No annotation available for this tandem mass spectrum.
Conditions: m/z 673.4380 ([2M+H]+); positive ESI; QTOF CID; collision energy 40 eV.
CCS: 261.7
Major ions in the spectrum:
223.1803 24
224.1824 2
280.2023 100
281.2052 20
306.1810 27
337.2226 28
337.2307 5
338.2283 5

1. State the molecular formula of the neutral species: C17H28N4O3
2. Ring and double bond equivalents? 6
3. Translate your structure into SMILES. CNC(=O)NCC(=O)N1CCC2(CC1)CC2C(=O)N1CCCCC1
4. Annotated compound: 3-methyl-1-{2-oxo-2-[1-(piperidine-1-carbonyl)-6-azaspiro[2.5]octan-6-yl]ethyl}urea
